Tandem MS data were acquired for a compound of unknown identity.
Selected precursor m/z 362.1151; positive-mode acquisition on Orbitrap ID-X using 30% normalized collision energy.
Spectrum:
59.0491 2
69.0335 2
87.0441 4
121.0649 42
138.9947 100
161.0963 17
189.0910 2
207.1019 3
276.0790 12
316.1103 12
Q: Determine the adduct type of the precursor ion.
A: [M+H]+
Q: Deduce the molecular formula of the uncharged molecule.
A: C19H20ClNO4
Q: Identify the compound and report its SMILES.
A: CC(C)(Oc1ccc(CCNC(=O)c2ccc(Cl)cc2)cc1)C(=O)O
Q: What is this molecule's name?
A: bezafibrate
